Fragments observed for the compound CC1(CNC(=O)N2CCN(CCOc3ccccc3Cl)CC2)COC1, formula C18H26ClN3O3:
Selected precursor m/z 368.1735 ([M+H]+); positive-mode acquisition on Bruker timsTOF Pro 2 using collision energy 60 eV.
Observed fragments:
85.077 999
91.055 645
84.081 378
120.058 279
86.084 237
84.069 237
155.026 231
83.061 226
97.077 175
70.066 148
198.069 146
111.000 133
